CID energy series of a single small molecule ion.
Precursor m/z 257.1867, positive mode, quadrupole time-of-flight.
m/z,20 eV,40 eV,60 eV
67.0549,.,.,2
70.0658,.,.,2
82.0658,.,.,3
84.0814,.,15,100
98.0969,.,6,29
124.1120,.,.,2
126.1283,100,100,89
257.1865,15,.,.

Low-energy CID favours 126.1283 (C8H16N+), whereas high-energy CID favours 84.0814 (C5H10N+).
Fragmented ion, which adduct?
[M+H]+
Chemical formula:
C13H24N2O3
Structure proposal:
CCCN1CCCCC1C(=O)N(C)CCC(=O)O
Name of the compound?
3-[N-methyl-1-(1-propylpiperidin-2-yl)formamido]propanoic acid
